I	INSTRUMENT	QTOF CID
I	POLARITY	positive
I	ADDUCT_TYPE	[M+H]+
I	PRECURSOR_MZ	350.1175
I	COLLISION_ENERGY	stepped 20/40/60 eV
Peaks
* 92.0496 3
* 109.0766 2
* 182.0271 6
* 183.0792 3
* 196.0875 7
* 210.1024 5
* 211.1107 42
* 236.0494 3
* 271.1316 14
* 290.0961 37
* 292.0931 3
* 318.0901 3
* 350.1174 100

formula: C16H19N3O4S
smiles: COC(=O)C1CCc2nnc(-c3ccc(S(C)(=O)=O)cc3)n2CC1
